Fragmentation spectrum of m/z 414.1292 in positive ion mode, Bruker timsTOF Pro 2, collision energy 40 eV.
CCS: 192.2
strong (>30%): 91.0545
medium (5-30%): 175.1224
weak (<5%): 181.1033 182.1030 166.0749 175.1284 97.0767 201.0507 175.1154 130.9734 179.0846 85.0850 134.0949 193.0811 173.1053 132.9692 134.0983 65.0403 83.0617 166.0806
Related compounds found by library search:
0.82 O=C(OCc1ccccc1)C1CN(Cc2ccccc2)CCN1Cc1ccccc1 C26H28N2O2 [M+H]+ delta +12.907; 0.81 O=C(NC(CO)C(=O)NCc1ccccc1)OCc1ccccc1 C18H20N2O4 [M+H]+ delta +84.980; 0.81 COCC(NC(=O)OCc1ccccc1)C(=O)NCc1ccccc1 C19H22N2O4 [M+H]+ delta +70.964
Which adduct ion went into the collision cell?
[M+Na]+
Suggest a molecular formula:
C21H20F3NO3
What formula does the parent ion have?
C21H20F3NNaO3+
Give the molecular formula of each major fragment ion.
91.0545 C7H7+
Which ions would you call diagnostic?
91.0545 = benzyl/tropylium
Propose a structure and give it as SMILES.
FC(F)(F)CCc1ccccc1C(=O)N1CC(C(=O)O)C(c2ccccc2)C1
Compound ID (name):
rac-(3R,4S)-4-phenyl-1-[2-(3,3,3-trifluoropropyl)benzoyl]pyrrolidine-3-carboxylic acid
